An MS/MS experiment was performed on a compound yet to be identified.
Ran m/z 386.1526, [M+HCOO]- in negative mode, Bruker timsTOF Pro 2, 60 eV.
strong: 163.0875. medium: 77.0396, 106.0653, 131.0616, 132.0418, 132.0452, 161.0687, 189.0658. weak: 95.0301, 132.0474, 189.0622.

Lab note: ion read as [M+HCOO]-, so M = 386.1526 - 44.9982 = 341.1544 Da.
A 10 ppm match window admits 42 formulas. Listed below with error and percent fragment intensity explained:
C12H20FN9S -0.7 ppm, 100%
C19H20FN3O2 +1.3 ppm, 99%
C16H21F2N3O3 -2.1 ppm, 100%
C14H21ClFN7 +3.8 ppm, 100%
C15H16FN9 +9.2 ppm, 100%
Although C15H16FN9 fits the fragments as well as C19H20FN3O2 does, the formula is C19H20FN3O2 (+1.3 ppm, RDBE 11).
Explaining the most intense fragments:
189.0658 C10H9N2O2-, loss of C10H12FNO2
163.0875 C9H11N2O-, loss of C11H10FNO3
132.0452 C8H6NO-, loss of C12H15FN2O3
106.0653 C7H8N-, loss of C13H13FN2O4
95.0301 C6H4F-, loss of C14H17N3O4
77.0396 C6H5-, loss of C14H16FN3O4
Substructure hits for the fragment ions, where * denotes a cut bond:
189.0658 *C(=O)NCC(=O)NCc1ccccc1
163.0875 *NCC(=O)NCc1ccccc1
132.0452 *C(=O)NCc1ccccc1
106.0653 *NCc1ccccc1
The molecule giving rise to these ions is O=C(CNC(=O)NC1CC1c1cccc(F)c1)NCc1ccccc1 (C19H20FN3O2).
